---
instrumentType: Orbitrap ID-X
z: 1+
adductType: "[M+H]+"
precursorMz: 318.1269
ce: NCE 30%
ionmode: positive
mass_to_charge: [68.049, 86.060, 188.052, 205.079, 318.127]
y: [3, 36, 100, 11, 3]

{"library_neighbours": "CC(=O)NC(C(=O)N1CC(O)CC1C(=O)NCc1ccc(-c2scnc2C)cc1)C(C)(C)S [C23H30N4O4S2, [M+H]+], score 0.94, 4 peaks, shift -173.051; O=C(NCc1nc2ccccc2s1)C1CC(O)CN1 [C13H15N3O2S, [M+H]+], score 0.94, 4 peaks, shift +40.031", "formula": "C16H19N3O2S", "precursor_ion": "C16H20N3O2S+", "fragments": "205.079 C11H13N2S+; 188.052 C11H10NS+; 86.060 C4H8NO+", "smiles": "Cc1ncsc1-c1ccc(CNC(=O)C2CC(O)CN2)cc1", "name": "(2S,4R)-4-hydroxy-N-(4-(4-methylthiazol-5-yl)benzyl)pyrrolidine-2-carboxamide"}
